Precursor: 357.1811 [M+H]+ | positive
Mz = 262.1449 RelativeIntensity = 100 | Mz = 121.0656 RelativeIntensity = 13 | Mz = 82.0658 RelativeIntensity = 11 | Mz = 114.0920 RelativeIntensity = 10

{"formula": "C20H24N2O4", "fragments": "262.1449 C15H20NO3+, 121.0656 C8H9O+, 82.0658 C5H8N+", "rdbe": "10", "smiles": "COc1cccc(CC(=O)N2CC(OC)CC2COc2cccnc2)c1", "instrument": "Bruker timsTOF Pro 2", "collision_energy": "40 eV", "ccs": "177.4"}
